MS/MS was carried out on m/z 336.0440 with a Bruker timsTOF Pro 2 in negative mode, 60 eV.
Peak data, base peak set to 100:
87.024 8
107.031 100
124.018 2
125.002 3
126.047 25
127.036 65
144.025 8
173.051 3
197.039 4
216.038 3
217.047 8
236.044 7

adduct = [M-H]-
candidate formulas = C9H21ClNO6PS (-0.9 ppm), C11H14Cl2FN5O2 (+1.2 ppm), C12H11F4N3O2S (+1.4 ppm), C8H14ClF2N3O7 (+7.2 ppm), C7H18ClFN5O3PS (-8.2 ppm); 101 CHNOPSFCl formulas within 10 ppm
formula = C12H11F4N3O2S
smiles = Cc1cc(F)c(S(=O)(=O)Nc2cn(C)nc2C(F)F)cc1F
